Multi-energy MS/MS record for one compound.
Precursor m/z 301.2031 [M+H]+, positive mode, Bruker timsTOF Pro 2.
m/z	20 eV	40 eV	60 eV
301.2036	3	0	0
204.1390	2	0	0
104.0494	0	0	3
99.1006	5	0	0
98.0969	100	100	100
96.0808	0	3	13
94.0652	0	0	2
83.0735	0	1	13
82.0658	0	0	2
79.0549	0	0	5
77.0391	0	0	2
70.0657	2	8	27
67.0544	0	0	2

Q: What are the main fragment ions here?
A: 98.0969 C6H12N+; 96.0808 C6H10N+; 83.0735 C5H9N+; 70.0657 C4H8N+
Q: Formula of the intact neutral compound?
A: C17H24N4O
Q: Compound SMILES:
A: CN1CCC(Oc2ccc(CNCc3ncc[nH]3)cc2)CC1
Q: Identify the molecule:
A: [(1H-imidazol-2-yl)methyl]({4-[(1-methylpiperidin-4-yl)oxy]phenyl}methyl)amine
